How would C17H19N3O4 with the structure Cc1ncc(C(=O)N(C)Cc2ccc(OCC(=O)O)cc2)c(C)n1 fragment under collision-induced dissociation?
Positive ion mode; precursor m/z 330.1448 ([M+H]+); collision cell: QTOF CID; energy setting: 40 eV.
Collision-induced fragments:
strong (>30%): 165.055 [C9H9O3+] 107.050 [C7H7O+]
medium (5-30%): 166.098 [C8H12N3O+] 135.055 [C7H7N2O+] 94.030
weak (<5%): 194.081 188.073 [C11H10NO2+] 187.049 137.071 [C7H9N2O+] 109.078 [C6H9N2+] 108.069 [C6H8N2+] 77.038 [C6H5+]
